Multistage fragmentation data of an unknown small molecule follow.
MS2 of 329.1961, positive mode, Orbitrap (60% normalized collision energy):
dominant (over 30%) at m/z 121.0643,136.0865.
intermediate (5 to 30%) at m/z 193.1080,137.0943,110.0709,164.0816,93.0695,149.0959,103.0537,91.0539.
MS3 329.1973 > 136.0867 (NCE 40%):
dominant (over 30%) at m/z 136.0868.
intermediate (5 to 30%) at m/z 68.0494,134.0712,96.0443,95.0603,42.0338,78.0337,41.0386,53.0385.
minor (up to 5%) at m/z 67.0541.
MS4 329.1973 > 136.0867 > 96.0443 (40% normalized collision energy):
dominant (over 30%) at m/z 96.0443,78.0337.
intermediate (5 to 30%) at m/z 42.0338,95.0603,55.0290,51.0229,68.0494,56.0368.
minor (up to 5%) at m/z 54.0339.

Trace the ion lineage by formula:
C18H25N4O2+ -(C11H15NO2)-> C7H10N3+
ADDUCT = [M+H]+
FORMULA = C18H24N4O2
SMILES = c12nc(C)nn1CC(C(=O)NCCc1ccccc1OCC)CC2
